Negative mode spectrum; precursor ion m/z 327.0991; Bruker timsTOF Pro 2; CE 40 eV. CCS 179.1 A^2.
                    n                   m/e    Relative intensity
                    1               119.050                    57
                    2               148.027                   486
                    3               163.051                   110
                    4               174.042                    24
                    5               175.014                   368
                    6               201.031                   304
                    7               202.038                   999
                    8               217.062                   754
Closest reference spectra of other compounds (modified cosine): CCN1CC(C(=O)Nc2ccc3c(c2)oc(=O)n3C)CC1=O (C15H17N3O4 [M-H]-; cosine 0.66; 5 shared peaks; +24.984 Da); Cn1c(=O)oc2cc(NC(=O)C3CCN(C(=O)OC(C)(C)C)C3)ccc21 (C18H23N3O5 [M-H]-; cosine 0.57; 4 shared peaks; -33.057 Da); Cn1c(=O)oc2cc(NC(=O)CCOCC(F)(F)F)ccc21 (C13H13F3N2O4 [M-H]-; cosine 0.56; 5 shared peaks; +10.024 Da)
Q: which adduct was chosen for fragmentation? [M-H]-
Neutral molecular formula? C17H16N2O5
What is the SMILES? c12ccc(NC(=O)C3C4C=CC(C4)C3C(=O)O)cc1oc(=O)n2C
Can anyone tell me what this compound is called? 3-[(3-methyl-2-oxo-2,3-dihydro-1,3-benzoxazol-6-yl)carbamoyl]bicyclo[2.2.1]hept-5-ene-2-carboxylic acid
